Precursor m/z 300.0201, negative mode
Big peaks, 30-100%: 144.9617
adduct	[M-H]-
neutral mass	301.0272
candidate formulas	C13H13Cl2NO3 (+0.4 ppm), C12H5ClFN7 (-1.7 ppm), C14H8ClN3O3 (+6.5 ppm), C14H5F2N3O3 (-8.4 ppm), C11H12Cl2F3NO (+8.5 ppm); 59 CHNOPSFCl formulas within 10 ppm
formula	C13H13Cl2NO3
fragments	144.9617 C6H3Cl2-
smiles	O=C(c1ccc(Cl)cc1Cl)N1CCC(C)(C(=O)O)C1
instrument	Bruker timsTOF Pro 2
collision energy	40 eV
ccs	179.5
